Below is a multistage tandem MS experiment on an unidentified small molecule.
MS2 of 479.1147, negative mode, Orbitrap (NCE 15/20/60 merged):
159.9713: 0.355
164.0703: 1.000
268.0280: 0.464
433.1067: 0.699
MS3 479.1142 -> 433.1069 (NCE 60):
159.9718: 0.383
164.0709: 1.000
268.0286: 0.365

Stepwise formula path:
C23H25Cl2N2O5- -(CH2O2)-> C22H23Cl2N2O3-
Adduct	[M+HCOO]-
Formula	C22H24Cl2N2O3
Name	N-(3,4-dichlorophenyl)-4-(1,3-dioxooctahydro-2H-4,7-methanoisoindol-2-yl)cyclohexanecarboxamide
Smiles	O=C(Nc1ccc(Cl)c(Cl)c1)C1CCC(N2C(=O)C3C4CCC(C4)C3C2=O)CC1
